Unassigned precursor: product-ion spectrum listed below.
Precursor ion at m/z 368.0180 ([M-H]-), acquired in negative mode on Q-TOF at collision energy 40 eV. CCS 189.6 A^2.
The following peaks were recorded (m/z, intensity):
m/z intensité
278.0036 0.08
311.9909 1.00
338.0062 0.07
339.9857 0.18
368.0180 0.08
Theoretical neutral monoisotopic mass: 369.0242. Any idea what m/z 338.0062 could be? C16H8N3O2S2-. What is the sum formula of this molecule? C17H11N3O3S2. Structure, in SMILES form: O=c1[nH]c(-c2cncs2)nc2cc(-c3ccc4c(c3)OCCO4)sc12.
